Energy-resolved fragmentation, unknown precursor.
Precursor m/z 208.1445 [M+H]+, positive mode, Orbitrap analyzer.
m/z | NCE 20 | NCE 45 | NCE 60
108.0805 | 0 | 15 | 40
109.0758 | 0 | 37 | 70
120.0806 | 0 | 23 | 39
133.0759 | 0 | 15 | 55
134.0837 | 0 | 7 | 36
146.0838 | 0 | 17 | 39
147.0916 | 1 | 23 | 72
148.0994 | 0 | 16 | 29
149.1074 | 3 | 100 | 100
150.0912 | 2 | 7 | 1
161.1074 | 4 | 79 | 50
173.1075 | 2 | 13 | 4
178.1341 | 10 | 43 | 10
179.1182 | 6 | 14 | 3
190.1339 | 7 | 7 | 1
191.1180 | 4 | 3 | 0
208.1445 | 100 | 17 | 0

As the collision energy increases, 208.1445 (C11H18N3O+) gives way to 149.1074 (C9H13N2+) as the dominant ion.
Annotate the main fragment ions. 179.1182 C10H15N2O+, 178.1341 C10H16N3+, 173.1075 C11H13N2+, 161.1074 C10H13N2+, 149.1074 C9H13N2+, 148.0994 C9H12N2+, 147.0916 C9H11N2+, 146.0838 C9H10N2+
So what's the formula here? C11H17N3O
Resolved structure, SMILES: Cn1cnc2c1CCNC21CCOCC1
